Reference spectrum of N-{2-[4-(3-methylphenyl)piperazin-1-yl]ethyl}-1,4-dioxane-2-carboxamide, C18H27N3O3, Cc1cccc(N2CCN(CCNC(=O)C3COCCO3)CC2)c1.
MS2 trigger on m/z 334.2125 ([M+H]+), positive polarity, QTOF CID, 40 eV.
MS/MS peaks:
[
- 334.214 | 2.8 C18H28N3O3+
- 203.155 | 2.7 C13H19N2+
- 177.139 | 11.6 C11H17N2+
- 174.116 | 2.2 C11H14N2+
- 158.082 | 100.0 C7H12NO3+
- 146.097 | 2.8 C10H12N+
- 134.097 | 5.0 C9H12N+
- 87.045 | 26.8 C4H7O2+
- 72.045 | 5.4 C3H6NO+
]
Collision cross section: 189.1
